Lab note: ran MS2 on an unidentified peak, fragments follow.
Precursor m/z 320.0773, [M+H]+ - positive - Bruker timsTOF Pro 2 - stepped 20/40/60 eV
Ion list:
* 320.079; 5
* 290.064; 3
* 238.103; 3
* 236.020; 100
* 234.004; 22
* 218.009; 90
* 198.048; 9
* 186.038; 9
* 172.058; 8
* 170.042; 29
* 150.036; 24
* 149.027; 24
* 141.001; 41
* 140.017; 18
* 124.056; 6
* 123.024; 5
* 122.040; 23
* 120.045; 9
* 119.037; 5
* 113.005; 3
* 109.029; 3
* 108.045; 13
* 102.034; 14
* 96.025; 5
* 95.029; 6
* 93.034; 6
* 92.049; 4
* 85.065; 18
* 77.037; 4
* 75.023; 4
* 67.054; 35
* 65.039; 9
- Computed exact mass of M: 319.0690
- Deduce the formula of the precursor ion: C13H16F2NO4S+
- Annotate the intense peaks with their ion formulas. 236.020 C8H8F2NO3S+, 218.009 C8H6F2NO2S+, 170.042 C8H6F2NO+, 149.027 C5H9O3S+, 67.054 C5H7+
- Note: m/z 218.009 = C8H6F2NO2S+
- Identify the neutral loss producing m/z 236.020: C5H8O
- Candidate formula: C13H15F2NO4S
- Sum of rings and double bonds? 6
- Which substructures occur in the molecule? amide, benzene ring
- Output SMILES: O=C(Nc1ccc(S(=O)(=O)CC2CCCO2)cc1)C(F)F
